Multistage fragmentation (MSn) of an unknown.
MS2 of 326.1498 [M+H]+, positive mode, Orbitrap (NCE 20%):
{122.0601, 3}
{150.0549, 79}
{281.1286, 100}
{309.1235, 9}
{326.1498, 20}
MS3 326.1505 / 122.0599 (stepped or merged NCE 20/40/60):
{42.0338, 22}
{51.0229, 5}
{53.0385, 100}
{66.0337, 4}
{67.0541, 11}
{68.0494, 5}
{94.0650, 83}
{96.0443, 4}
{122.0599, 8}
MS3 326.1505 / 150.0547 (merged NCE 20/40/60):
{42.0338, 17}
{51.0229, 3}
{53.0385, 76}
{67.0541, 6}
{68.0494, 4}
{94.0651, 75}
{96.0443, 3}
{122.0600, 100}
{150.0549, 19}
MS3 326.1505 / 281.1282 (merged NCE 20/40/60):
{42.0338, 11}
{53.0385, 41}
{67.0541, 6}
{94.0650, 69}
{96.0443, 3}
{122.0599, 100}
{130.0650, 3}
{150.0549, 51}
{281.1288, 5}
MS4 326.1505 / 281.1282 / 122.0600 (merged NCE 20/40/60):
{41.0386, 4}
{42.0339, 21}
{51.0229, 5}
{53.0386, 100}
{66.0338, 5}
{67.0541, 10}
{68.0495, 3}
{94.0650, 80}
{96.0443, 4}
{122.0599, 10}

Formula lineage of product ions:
C18H20N3O3+, minus C11H12N2O2 gives C7H8NO+
C18H20N3O3+, minus C10H12N2O gives C8H8NO2+
C18H20N3O3+, minus CH3NO gives C17H17N2O2+, minus C10H9NO gives C7H8NO+
FORMULA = C18H19N3O3
SMILES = Cc1nc(C2CC2)oc1C(=O)N1Cc2ccccc2CC1C(N)=O
NAME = (3S)-2-(2-cyclopropyl-4-methyl-1,3-oxazole-5-carbonyl)-1,2,3,4-tetrahydroisoquinoline-3-carboxamide
